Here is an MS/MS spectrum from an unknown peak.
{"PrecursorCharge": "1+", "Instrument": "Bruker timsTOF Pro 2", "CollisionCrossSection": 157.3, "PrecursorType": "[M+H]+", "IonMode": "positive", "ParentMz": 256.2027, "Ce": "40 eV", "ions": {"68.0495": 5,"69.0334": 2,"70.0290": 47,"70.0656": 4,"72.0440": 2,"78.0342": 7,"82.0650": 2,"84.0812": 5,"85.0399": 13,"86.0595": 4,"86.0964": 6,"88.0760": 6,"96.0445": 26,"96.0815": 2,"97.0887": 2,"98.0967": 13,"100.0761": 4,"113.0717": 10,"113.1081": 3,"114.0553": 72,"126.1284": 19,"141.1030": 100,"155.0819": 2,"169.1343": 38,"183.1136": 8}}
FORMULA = C13H25N3O2
SMILES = C1C(N(CC)CC)CCN1C(=O)N1CCOCC1
NAME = N,N-diethyl-1-(morpholine-4-carbonyl)pyrrolidin-3-amine
